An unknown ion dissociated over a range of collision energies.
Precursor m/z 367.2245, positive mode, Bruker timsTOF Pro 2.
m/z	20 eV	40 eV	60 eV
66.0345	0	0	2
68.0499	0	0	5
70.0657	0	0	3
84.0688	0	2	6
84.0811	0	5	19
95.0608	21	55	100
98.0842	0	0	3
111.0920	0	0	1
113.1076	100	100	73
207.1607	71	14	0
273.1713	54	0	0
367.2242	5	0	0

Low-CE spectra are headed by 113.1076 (C6H13N2+); high-CE spectra are headed by 95.0608 (C5H7N2+).
Which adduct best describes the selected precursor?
[M+H]+
What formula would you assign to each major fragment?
273.1713 C15H21N4O+, 207.1607 C11H19N4+, 113.1076 C6H13N2+, 95.0608 C5H7N2+, 84.0811 C5H10N+
What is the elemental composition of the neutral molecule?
C20H26N6O
Predicted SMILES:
Cc1ccc(-c2noc(C(C)N3CCN(Cc4c[nH]nc4C)CC3)n2)cc1
